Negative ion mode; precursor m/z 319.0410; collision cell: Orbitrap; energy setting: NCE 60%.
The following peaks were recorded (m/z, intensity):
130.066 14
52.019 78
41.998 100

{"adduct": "[M-H]-", "neutral_mass": "320.0483", "formula": "C16H14Cl2N2O", "fragments": "130.066 C9H8N-; 52.019 C3H2N-; 41.998 CNO-", "name": "N'-(2,3-dichlorobenzylidene)-3-phenylpropanohydrazide", "smiles": "c1(Cl)c(Cl)cccc1C=NNC(=O)CCc1ccccc1"}
